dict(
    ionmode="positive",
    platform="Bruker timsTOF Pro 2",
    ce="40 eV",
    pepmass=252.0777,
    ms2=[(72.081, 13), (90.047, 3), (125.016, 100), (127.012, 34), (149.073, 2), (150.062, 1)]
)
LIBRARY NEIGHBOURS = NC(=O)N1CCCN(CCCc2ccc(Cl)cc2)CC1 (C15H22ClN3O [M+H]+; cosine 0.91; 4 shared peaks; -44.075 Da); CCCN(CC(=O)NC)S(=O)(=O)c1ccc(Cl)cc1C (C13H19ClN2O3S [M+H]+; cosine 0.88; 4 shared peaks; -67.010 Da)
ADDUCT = [M+H-NH3]+
NEUTRAL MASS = 268.0979
CANDIDATE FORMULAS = C12H17N2O3P (-2.6 ppm), C13H17ClN2O2 (-3.3 ppm), C10H20O6S (-4.1 ppm), C8H14F2N4O4 (-5.0 ppm); 23 CHNOPSFCl formulas within 10 ppm
FORMULA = C13H17ClN2O2
PRECURSOR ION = C13H15ClNO2+
SMILES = CC(C)(CNC(=O)Cc1ccccc1Cl)C(N)=O
